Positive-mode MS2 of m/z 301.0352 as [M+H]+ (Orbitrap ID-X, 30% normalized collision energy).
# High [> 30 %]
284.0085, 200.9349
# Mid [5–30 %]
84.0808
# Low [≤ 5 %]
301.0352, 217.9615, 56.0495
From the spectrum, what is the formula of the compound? C12H14BrFN2O
Connectivity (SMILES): NCC1CCCN1C(=O)c1ccc(Br)cc1F
